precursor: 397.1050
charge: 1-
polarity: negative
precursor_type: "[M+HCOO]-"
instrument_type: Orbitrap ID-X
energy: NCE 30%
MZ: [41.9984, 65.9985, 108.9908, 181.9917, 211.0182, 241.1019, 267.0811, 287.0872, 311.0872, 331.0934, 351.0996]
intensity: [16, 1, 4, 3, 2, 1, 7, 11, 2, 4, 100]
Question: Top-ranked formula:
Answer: C14H19F3N2O3S
Question: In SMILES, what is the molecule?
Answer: CCCCN(C)S(=O)(=O)c1ccc(NC(=O)CC(F)(F)F)cc1
